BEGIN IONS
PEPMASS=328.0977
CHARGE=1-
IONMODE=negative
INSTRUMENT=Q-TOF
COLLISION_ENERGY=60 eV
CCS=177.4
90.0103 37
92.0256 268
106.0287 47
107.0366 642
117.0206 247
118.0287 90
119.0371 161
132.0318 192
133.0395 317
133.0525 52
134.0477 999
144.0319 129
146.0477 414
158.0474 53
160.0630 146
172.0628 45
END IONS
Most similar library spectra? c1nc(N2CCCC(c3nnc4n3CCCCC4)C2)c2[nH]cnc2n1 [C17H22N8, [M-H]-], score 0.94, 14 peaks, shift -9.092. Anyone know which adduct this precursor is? [M-H]-. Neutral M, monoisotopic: 329.1043. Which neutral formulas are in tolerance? C19H17F2NS (0.0 ppm), C16H16ClN5O (+1.9 ppm), C12H20N5O2PS (-7.8 ppm), C19H12FN5 (-8.2 ppm); 60 CHNOPSFCl formulas within 10 ppm. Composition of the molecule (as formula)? C16H16ClN5O. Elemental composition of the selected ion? C16H15ClN5O-. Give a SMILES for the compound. c1cc(C2CN(c3ncnc4nc[nH]c34)CC2CO)ccc1Cl.
